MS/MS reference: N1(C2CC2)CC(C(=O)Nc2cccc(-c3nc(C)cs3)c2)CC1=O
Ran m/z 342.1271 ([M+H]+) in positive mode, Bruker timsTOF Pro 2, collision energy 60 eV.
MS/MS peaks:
above 30% of base peak | 174.038; 191.065; 245.075
5-30% | 119.061; 130.066; 147.027; 163.045; 189.049; 190.056; 192.048; 202.057; 203.064; 217.044; 227.065; 243.059
below 5% | 70.066; 159.014; 162.038; 230.051; 271.054
Ion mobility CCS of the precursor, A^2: 173.6
